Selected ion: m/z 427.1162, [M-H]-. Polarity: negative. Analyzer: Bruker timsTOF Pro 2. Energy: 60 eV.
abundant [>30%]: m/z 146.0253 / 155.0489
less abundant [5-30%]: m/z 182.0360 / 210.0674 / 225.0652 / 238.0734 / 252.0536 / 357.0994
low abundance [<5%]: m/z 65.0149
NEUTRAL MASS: 428.1233
PRECURSOR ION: C22H15N6O4-
FRAGMENTS: 252.0536 C12H6N5O2-; 238.0734 C12H8N5O-; 146.0253 C8H4NO2-; 65.0149 C3HN2-
FORMULA: C22H16N6O4
RDBE: 18
SMILES: O=C(CCN1C(=O)c2ccccc2C1=O)Nc1ccc(-n2ncc3c(=O)[nH]cnc32)cc1
